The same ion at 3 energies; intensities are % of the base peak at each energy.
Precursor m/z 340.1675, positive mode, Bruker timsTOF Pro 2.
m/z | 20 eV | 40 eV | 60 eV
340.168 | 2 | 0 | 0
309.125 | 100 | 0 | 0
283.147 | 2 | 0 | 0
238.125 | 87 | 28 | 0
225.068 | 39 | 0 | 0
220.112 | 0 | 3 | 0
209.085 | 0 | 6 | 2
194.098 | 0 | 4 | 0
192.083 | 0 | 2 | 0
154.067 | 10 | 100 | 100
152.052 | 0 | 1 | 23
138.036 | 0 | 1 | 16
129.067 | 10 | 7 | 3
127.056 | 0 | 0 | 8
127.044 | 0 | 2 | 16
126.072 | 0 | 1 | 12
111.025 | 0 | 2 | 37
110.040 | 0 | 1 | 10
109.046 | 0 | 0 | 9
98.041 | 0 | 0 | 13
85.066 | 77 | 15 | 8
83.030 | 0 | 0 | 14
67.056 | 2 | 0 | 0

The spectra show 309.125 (C15H18FN2O4+) as the strongest signal at low energy, with 154.067 (C8H9FNO+) taking its place at high energy.
Adduct: [M+H]+
Formula: C16H22FN3O4
Smiles: CNC(=O)NC(=O)C(C)Nc1cc(F)ccc1OCC1CCCO1
Name: 1-[2-({5-fluoro-2-[(oxolan-2-yl)methoxy]phenyl}amino)propanoyl]-3-methylurea
